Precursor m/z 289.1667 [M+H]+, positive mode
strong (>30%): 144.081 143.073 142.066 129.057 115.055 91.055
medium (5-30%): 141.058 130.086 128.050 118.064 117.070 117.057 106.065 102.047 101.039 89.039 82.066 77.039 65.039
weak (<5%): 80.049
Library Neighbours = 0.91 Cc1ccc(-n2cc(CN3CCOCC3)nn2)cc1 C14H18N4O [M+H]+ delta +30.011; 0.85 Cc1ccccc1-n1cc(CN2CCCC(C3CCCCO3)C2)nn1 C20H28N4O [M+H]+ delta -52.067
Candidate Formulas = C7H22ClFN8O (+1.8 ppm), C15H20N4O2 (+2.8 ppm), C9H22F2N4O4 (-5.2 ppm), C12H24N4O2S (-8.9 ppm); 16 CHNOPSFCl formulas within 10 ppm
Formula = C15H20N4O2
Fragments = 91.055 C7H7+, 77.039 C6H5+, 65.039 C5H5+
Smiles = Cc1ccccc1-n1cc(CN2CC(O)CC2CO)nn1
Instrument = Bruker timsTOF Pro 2
Collision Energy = 60 eV
Ccs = 172.3
